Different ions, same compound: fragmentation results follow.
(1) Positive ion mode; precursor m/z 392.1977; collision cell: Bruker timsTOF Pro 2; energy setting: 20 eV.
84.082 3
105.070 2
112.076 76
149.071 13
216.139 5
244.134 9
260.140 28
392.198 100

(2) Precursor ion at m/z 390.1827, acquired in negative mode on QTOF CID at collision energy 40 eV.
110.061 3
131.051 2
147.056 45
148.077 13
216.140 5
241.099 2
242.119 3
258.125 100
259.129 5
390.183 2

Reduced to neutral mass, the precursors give 391.1904 from 392.1977 as [M+H]+; 391.1900 from 390.1827 as [M-H]-.
- MolecularFormula: C23H25N3O3
- Write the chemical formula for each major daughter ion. from the [M+H]+ precursor, 260.140 C14H18N3O2+, 244.134 C15H18NO2+, 216.139 C14H18NO+, 149.071 C8H9N2O+, 112.076 C6H10NO+
- Molecular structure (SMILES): c1cccc(CCC(=O)N2CCC(C(=O)Nc3ccc4nc(C)oc4c3)CC2)c1
